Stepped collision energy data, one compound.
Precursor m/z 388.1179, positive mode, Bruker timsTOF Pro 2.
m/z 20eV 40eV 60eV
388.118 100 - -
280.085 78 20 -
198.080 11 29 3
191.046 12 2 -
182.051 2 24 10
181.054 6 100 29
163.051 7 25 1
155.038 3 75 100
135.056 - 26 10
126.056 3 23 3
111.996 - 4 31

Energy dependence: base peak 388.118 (C18H19ClN5O3+) at low CE -> 155.038 (C7H8ClN2+) at high CE.
adduct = [M+H]+
formula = C18H18ClN5O3
smiles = O=C(CCc1nc(-c2ccoc2)no1)N1CCN(c2ncccc2Cl)CC1
